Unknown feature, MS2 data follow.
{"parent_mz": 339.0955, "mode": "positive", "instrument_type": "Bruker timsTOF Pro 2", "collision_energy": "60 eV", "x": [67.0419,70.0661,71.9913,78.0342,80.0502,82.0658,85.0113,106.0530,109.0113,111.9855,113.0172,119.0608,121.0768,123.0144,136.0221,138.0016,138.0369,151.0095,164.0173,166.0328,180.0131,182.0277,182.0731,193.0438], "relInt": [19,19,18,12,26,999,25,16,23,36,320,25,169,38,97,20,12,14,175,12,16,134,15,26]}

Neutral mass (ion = [M+H]+): 339.0955 - 1.0073 = 338.0882 Da.
Within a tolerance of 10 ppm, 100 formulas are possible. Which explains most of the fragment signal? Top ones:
C11H19FN4O3S2 -0.1 ppm, 100%
C9H13F3N8OS -0.9 ppm, 100%
C19H15FN2OS -2.0 ppm, 100%
C14H18N4O2S2 +3.3 ppm, 100%
Result: C14H18N4O2S2 (+3.3 ppm, RDBE 8). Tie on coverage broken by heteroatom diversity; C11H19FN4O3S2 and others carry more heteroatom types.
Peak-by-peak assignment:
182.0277 C8H8NO2S+, loss of C6H11N3S
164.0173 C8H6NOS+, loss of C6H13N3OS
136.0221 C7H6NS+, loss of C7H13N3O2S
113.0172 C4H5N2S+, loss of C10H14N2O2S
82.0658 C5H8N+, loss of C9H11N3O2S2
These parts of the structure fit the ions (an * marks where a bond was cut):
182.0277 *CC(*)c1nc(C(=O)OCC)cs1
113.0172 *Cc1nnc(C)s1
82.0658 *CN1CCCC1*
Spectrum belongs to ethyl 2-{1-[(5-methyl-1,3,4-thiadiazol-2-yl)methyl]pyrrolidin-2-yl}-1,3-thiazole-4-carboxylate (C14H18N4O2S2); structure given as CCOC(=O)c1csc(C2CCCN2Cc2nnc(C)s2)n1.
